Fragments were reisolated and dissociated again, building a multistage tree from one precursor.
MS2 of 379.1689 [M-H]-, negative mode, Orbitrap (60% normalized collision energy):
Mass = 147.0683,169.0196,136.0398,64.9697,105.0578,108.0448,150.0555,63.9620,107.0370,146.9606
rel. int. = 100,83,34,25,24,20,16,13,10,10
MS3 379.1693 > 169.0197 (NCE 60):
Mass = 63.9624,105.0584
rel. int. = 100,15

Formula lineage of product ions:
C19H27N2O4S- -(C12H20NO2)-> C7H7NO2S-
Formula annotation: C19H28N2O4S
Deduced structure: CC(=O)Nc1cc(S(=O)(=O)N2CCCC(CC3CCOC3)C2)ccc1C
